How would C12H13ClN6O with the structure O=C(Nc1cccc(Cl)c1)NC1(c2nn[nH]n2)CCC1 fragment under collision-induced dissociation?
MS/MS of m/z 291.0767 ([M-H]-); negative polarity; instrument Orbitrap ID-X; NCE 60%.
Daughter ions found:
42.009 53
82.041 39
93.045 8 C5H5N2-
110.047 79 C3H4N5-
110.072 15
121.051 3 C5H5N4-
138.078 100 C5H8N5-
